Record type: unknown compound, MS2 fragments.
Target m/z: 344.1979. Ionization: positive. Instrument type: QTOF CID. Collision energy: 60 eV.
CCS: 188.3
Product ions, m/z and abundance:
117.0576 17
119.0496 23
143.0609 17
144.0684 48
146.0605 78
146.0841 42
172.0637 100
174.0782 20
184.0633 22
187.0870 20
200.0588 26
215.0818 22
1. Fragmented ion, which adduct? [M+H]+
2. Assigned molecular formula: C19H25N3O3
3. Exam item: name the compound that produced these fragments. N-[(1-hydroxy-2-methylcyclopentyl)methyl]-1-(4-methoxyphenyl)-5-methyl-1H-pyrazole-3-carboxamide
4. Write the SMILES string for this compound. COc1ccc(-n2nc(C(=O)NCC3(O)CCCC3C)cc2C)cc1
